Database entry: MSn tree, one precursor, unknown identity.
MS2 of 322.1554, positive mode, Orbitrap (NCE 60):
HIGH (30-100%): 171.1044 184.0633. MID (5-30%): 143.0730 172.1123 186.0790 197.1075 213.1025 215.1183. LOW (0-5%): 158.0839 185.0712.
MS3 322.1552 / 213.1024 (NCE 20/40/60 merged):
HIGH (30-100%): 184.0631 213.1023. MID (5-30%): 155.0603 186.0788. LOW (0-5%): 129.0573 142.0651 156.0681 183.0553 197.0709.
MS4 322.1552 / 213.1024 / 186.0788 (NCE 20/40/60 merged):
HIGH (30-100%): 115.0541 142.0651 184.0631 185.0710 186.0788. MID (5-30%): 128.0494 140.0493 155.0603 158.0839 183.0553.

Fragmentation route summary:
C19H20N3O2+, minus C6H7NO gives C13H13N2O+, minus C2H3 gives C11H10N2O+
Adduct: [M+H]+
Formula: C19H19N3O2
Smiles: CCCc1cc(C(=O)NN=Cc2ccc(C)o2)c2ccccc2n1
